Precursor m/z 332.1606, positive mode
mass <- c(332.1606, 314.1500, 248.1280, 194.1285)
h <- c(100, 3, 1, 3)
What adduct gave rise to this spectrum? [M+H]+. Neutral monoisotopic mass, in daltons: 331.1532. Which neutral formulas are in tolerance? C17H21N3O4 (+0.4 ppm), C14H25ClF3NO2 (+2.2 ppm), C15H26NO5P (-4.6 ppm); 22 CHNOPSFCl formulas within 5 ppm. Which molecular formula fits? C17H21N3O4. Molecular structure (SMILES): Cc1noc(C2CCCN(CCOc3cccc(C(=O)O)c3)C2)n1. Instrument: Orbitrap ID-X. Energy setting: NCE 15%.
